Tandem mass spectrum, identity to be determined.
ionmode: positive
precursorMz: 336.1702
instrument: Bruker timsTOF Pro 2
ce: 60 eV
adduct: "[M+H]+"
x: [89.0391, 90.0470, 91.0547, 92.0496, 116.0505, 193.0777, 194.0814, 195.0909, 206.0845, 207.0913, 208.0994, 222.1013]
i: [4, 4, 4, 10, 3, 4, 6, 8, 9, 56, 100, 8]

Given [M+H]+, one obtains M = 336.1702 - 1.0073 = 335.1629 Da.
With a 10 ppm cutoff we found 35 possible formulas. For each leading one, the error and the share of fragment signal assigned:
C20H21N3O2 -1.4 ppm, 100%
C11H23FN7O2P -1.7 ppm, 100%
C13H18FN9O +3.2 ppm, 100%
C18H26NO3P -6.3 ppm, 100%
C16H17N9 +6.7 ppm, 100%
C20H21N3O2 and C16H17N9 tie on the fragments. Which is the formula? C20H21N3O2 (-1.4 ppm, RDBE 12).
The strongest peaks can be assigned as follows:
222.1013 C14H12N3+, loss of C6H10O2
208.0994 C14H12N2+, loss of C6H10NO2
207.0913 C14H11N2+, loss of C6H11NO2
206.0845 C14H10N2+, loss of C6H12NO2
195.0909 C13H11N2+, loss of C7H11NO2
193.0777 C13H9N2+, loss of C7H13NO2
92.0496 C6H6N+, loss of C14H16N2O2
91.0547 C7H7+, loss of C13H15N3O2; benzyl/tropylium
89.0391 C7H5+, loss of C13H17N3O2
Hence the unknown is n1(-c2ccc(CN3CCCCC3C(=O)O)cc2)cnc2ccccc21, corresponding to C20H21N3O2.
